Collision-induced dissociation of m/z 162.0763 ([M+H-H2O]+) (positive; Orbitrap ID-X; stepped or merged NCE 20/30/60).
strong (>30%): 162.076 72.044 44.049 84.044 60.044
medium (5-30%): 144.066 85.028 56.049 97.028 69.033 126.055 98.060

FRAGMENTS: 84.044 C4H6NO+; 72.044 C3H6NO+; 44.049 C2H6N+
FORMULA: C6H13NO5
CLASS: Organic oxygen compounds > Organooxygen compounds > Carbohydrates and carbohydrate conjugates
SMILES: C(N)(C=O)C(O)C(O)C(O)CO
